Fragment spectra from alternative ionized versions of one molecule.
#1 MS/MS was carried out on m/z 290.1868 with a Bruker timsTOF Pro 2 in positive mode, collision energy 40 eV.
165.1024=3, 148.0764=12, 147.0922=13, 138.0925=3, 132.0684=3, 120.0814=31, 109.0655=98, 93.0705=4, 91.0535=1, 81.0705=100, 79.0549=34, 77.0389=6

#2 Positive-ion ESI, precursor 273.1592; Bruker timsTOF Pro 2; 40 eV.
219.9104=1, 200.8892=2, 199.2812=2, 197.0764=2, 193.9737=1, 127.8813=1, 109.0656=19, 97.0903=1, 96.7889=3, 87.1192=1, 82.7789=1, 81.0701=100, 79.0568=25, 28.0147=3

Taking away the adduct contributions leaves 289.1795 from 290.1868 as [M+H]+, 289.1785 from 273.1592 as [M+H-NH3]+.
{"formula": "C16H23N3O2", "fragments": "from the [M+H-NH3]+ precursor, 109.0656 C7H9O+, 81.0701 C6H9+", "smiles": "CC(C)c1ccc(C(=O)NC2CCCCC2C(N)=O)nc1"}
